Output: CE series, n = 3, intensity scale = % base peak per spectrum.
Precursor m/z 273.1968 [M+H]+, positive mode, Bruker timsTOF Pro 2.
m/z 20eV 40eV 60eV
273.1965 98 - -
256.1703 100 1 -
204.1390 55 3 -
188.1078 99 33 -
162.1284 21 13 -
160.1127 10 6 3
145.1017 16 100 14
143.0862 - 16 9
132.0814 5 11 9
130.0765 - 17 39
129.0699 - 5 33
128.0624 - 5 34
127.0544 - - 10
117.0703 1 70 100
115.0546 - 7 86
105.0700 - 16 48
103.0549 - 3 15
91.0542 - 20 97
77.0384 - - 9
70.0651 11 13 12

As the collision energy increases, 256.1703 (C17H22NO+) gives way to 117.0703 (C9H9+) as the dominant ion.
{"fragments": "256.1703 C17H22NO+; 204.1390 C13H18NO+; 188.1078 C12H14NO+; 162.1284 C11H16N+; 145.1017 C11H13+; 143.0862 C11H11+; 132.0814 C9H10N+; 130.0765 C10H10+", "formula": "C17H24N2O", "smiles": "CCC1c2ccccc2CCN1C(=O)CC1(N)CCC1"}
